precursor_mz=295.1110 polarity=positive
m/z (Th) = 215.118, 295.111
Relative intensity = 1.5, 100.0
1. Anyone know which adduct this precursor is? [M+H]+
2. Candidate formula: C14H18N2O3S
3. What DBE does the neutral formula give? 7
4. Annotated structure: CS(=O)(=O)C1CCN(C(=O)c2ccnc(C3CC3)c2)C1
5. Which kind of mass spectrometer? Orbitrap ID-X
6. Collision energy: 15% (normalized)
